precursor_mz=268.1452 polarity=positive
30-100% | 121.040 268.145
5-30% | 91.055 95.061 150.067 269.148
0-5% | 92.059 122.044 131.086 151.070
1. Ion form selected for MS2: [M+H]+
2. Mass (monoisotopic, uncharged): 267.1372
3. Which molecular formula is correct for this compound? C16H17N3O
4. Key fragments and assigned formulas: 150.067 C7H8N3O+, 121.040 C6H5N2O+, 91.055 C7H7+
5. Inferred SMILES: CC1CN(C(=O)Nc2ccncc2)C1c1ccccc1
6. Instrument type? Bruker timsTOF Pro 2
7. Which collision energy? 20 eV
8. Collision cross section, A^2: 165.2
